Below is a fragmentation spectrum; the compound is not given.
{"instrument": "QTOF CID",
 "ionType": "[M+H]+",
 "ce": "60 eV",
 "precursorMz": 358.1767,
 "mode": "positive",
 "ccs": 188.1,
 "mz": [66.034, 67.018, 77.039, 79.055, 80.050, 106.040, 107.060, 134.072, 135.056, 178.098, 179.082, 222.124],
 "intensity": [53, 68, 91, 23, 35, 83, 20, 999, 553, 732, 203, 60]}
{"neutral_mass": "357.1689", "precursor_ion": "C19H24N3O4+", "fragments": "179.082 C9H11N2O2+, 178.098 C9H12N3O+, 135.056 C7H7N2O+, 134.072 C7H8N3+, 77.039 C6H5+", "diagnostic_ions": "77.039 = phenyl", "formula": "C19H23N3O4", "rdbe": "10", "groups": "amide; methoxy; benzene ring; pyrazole", "smiles": "COc1ccc2c(c1)CN(C(=O)c1n[nH]c3c1CC(C)OC3C)CCO2"}
